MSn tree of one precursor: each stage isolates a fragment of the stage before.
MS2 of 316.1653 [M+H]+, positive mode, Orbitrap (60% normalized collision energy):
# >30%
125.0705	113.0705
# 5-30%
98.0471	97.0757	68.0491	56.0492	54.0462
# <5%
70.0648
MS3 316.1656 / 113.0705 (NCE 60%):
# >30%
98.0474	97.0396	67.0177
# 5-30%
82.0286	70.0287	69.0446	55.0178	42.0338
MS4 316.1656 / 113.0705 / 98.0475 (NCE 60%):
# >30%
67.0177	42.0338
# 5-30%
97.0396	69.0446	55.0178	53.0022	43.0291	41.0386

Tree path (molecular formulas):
C17H22N3O3+, minus C12H13NO2 gives C5H9N2O+, minus CH3 gives C4H6N2O+
Question: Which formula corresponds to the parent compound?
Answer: C17H21N3O3
Question: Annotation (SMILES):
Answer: COc1nn(C)cc1CNC(=O)C1(c2ccccc2)CC(O)C1
